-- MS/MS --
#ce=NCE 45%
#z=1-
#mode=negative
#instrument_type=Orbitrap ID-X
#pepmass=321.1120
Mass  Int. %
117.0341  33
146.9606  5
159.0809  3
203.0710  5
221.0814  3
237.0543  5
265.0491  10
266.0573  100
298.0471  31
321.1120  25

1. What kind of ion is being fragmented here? [M-H]-
2. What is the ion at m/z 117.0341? C8H5O-
3. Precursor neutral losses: C4H8 (butene) to 265.0491
4. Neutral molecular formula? C20H18O4
5. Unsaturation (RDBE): 12
6. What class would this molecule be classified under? Flavonoids / Flavones
7. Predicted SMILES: CC(C)=CCc1cc2c(=O)cc(-c3ccc(O)cc3)oc2cc1O
8. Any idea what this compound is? Licoflavone A
9. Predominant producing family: Fabaceae
